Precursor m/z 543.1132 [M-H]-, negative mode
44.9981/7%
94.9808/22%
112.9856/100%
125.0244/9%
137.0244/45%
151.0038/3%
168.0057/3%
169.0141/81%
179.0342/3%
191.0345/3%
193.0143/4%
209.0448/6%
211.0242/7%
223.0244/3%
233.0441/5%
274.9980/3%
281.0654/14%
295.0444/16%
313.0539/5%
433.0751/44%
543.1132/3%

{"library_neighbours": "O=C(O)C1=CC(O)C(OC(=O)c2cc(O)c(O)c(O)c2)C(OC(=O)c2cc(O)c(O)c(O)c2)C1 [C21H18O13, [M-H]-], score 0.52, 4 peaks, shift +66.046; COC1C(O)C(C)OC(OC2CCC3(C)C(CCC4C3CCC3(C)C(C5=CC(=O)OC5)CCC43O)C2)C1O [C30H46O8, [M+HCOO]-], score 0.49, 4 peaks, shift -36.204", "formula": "C26H24O13", "fragments": "433.0751 C20H17O11-, 295.0444 C13H11O8-, 281.0654 C13H13O7-, 169.0141 C7H5O5-, 137.0244 C7H5O3-", "smiles": "O=C(OCC1OC(Oc2ccc(O)cc2)C(OC(=O)c2cc(O)c(O)c(O)c2)C(O)C1O)c1ccc(O)cc1", "name": "hyemaloside B", "instrument": "Orbitrap ID-X", "collision_energy": "NCE 30%"}
